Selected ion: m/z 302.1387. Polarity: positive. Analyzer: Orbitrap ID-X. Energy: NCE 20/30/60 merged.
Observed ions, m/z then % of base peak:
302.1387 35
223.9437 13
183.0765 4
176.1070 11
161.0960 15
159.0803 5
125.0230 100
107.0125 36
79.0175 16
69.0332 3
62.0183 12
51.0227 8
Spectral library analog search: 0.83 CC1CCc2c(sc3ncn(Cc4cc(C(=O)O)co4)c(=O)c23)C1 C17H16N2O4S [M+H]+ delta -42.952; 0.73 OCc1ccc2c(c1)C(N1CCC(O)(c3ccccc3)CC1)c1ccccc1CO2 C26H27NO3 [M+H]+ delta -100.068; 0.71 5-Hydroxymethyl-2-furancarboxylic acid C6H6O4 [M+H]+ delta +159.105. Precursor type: [M+H]+. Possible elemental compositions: C17H19NO4 (+0.1 ppm), C9H23N3O6S (+2.2 ppm), C11H25Cl2N3O2 (-3.2 ppm), C14H20FNO5 (-3.7 ppm), C18H15N5 (-4.4 ppm); 16 CHNOPSFCl formulas within 5 ppm. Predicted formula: C17H19NO4. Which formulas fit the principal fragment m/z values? 125.0230 C6H5O3+, 107.0125 C6H3O2+, 79.0175 C5H3O+. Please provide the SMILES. c1c(OC)cccc1C1CCCN1Cc1cc(C(=O)O)co1.
